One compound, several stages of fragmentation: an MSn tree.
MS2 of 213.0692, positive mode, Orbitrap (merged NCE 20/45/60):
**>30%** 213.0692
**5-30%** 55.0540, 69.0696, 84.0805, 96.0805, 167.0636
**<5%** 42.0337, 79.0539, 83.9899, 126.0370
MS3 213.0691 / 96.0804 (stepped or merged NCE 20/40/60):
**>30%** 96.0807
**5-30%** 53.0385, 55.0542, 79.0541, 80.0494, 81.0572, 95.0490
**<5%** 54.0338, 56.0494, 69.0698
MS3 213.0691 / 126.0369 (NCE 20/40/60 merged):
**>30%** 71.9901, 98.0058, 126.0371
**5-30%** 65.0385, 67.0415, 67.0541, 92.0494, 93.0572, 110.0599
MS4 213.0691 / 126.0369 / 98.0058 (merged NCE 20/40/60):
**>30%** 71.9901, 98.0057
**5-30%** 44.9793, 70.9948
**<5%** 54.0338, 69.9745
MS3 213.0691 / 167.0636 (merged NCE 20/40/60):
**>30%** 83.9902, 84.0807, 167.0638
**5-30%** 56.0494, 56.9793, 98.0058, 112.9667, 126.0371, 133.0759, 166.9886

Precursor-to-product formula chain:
C9H13N2O2S+, minus CH2O2 gives C8H11N2S+
1. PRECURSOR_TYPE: [M+H]+
2. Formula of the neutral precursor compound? C9H12N2O2S
3. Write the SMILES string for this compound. O=C(O)c1csc(N2CCCCC2)n1
